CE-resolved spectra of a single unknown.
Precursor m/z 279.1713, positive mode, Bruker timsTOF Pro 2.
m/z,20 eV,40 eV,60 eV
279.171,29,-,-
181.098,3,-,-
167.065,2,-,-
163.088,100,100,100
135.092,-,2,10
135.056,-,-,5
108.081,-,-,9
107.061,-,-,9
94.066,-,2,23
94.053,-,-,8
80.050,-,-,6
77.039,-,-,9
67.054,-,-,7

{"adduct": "[M+H]+", "formula": "C15H22N2O3", "smiles": "Cc1nc(C(=O)OCC2CCCCO2)c2n1CCCC2"}
